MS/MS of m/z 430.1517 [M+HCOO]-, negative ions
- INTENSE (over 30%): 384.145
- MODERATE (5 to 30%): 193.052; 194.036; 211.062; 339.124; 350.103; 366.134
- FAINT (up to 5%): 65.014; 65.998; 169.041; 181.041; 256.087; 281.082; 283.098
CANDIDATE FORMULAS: C22H19N5O2 (-1.0 ppm), C12H25F2N7OS2 (+1.3 ppm), C15H25F2NO8 (-3.4 ppm), C16H25Cl2N7 (-3.5 ppm), C12H25F5N3O3P (-4.9 ppm); 43 CHNOPSFCl formulas within 5 ppm
FORMULA: C22H19N5O2
FRAGMENTS: 384.145 C22H18N5O2-, 194.036 C11H4N3O-, 193.052 C11H5N4-
SMILES: Cc1ccc(C(=O)NC2CC2)cc1-n1ncc(C(=O)c2cccc(C#N)c2)c1N
NAME: Acumapimod
INSTRUMENT: Orbitrap ID-X, MSn scans merged into one pseudo-MS2
COLLISION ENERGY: merged NCE 15/20/40/60
